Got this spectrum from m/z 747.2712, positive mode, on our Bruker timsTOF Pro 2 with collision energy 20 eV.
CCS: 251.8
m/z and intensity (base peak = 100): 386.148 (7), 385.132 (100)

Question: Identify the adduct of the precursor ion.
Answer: [2M+Na]+
Question: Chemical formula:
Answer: C17H22N4O3S
